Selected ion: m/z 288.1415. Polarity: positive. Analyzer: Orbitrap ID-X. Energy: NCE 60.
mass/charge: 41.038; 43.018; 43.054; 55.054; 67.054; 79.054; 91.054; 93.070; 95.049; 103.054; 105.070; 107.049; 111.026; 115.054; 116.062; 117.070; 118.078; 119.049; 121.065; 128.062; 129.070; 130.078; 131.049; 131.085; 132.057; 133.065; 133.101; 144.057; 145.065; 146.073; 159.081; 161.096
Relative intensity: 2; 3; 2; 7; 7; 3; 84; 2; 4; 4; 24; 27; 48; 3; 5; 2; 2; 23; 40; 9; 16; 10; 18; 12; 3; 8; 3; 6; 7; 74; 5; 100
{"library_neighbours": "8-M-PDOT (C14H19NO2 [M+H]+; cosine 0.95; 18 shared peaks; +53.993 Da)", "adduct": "[M+H]+", "neutral_mass": "287.1344", "formula": "C17H21NOS", "fragments": "161.096 C11H13O+, 146.073 C10H10O+, 121.065 C8H9O+, 111.026 C6H7S+, 91.054 C7H7+", "diagnostic_ions": "91.054 = benzyl/tropylium", "smiles": "COc1cccc2c1CCC(NCCc1cccs1)C2"}
